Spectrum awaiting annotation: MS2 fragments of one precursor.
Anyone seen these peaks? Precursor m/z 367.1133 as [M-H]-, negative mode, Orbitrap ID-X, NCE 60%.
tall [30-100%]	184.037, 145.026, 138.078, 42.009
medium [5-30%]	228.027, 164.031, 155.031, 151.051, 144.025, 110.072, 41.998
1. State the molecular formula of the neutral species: C15H15F3N6O2
2. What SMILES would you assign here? c1cc(C(=O)NCC(=O)N2CCCC2c2nn[nH]n2)ccc1C(F)(F)F
